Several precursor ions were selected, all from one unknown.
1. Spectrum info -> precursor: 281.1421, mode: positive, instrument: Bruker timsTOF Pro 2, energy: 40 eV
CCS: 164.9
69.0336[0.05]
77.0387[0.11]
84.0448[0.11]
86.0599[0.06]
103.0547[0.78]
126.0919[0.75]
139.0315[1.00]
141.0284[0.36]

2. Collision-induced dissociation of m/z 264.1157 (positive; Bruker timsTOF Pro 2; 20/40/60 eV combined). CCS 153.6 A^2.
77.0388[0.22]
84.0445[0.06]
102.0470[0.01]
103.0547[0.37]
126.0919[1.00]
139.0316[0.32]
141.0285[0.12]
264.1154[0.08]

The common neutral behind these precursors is 280.1348 from 281.1421 as [M+H]+, 280.1350 from 264.1157 as [M+H-NH3]+.
{"formula": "C15H21ClN2O", "fragments": "from the [M+H-NH3]+ precursor, 139.0316 C8H8Cl+, 126.0919 C7H12NO+, 103.0547 C8H7+, 84.0445 C4H6NO+, 77.0388 C6H5+", "smiles": "CC(c1ccccc1Cl)N(C(=O)CCCN)C1CC1"}
